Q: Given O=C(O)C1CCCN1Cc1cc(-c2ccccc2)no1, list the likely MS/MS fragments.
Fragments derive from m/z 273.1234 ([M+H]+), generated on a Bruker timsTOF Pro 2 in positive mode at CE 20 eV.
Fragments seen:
strong (>30%): 128.0712 227.1183 273.1240
medium (5-30%): 199.1239 158.0610 100.0761
weak (<5%): 106.0658 146.0608
Collision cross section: 167.5
